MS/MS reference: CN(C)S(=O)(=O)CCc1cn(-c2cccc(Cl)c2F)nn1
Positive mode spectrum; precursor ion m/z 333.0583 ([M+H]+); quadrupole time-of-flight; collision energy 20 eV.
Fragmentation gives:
BIG PEAKS, 30-100%: [288.0010 [C10H8ClFN3O2S+]]
MID-SIZE PEAKS, 5-30%: [194.0174 156.0018 196.0328]
SMALL PEAKS, 0-5%: [211.0198 212.0275 161.0645 333.0591 [C12H15ClFN4O2S+] 210.0124]
